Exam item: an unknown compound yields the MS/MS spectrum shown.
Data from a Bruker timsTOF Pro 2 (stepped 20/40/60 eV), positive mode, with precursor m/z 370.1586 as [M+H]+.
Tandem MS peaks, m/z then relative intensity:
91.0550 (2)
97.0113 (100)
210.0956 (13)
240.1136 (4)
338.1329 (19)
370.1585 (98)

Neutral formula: C20H23N3O2S
Annotation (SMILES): COC1(c2nc(Cc3ccccc3)no2)CCN(Cc2ccsc2)CC1
